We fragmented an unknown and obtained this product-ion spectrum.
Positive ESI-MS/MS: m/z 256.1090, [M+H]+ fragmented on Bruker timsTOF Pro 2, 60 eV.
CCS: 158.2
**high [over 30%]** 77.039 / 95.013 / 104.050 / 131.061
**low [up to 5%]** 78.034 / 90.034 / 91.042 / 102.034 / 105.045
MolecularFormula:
C14H13N3O2
Suggested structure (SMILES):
CN(Cc1nc2ccccc2[nH]1)C(=O)c1ccoc1
What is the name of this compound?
N-[(1H-1,3-benzodiazol-2-yl)methyl]-N-methylfuran-3-carboxamide
